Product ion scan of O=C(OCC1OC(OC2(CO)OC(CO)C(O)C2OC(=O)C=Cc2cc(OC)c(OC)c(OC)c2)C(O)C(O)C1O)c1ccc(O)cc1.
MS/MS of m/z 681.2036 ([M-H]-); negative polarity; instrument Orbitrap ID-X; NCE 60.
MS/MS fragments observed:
BIG PEAKS, over 30% | 137.0236 93.0339
MID-SIZE PEAKS, 5 to 30% | 179.0340 136.0157 71.0132 59.0132 101.0239
SMALL PEAKS, up to 5% | 239.0547 151.0392 113.0238 85.0290
